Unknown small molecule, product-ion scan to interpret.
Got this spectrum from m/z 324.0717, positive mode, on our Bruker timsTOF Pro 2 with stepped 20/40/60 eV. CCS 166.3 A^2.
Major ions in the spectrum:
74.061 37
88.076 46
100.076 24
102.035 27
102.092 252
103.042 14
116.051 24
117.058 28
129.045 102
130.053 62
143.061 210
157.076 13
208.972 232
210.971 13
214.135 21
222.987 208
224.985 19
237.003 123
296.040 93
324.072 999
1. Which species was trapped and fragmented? [M+H]+
2. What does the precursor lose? C2H4 (ethylene) to 296.040
3. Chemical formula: C14H18BrN3O
4. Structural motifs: alcohol, tertiary amine, aniline nitrogen, nitrile, benzene ring, aryl bromide
5. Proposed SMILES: c1cc(N2CCCN(CCO)CC2)c(Br)cc1C#N
